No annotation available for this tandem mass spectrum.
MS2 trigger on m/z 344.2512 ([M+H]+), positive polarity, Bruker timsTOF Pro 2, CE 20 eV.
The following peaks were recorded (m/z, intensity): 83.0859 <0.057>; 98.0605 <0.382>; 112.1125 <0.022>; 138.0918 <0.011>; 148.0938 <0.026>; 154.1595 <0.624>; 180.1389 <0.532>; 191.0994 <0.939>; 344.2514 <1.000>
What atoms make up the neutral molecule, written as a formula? C18H31F2N3O. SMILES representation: O=C(NC1CCN(CC(F)F)CC1)N(CC1CC1)C1CCCCC1.
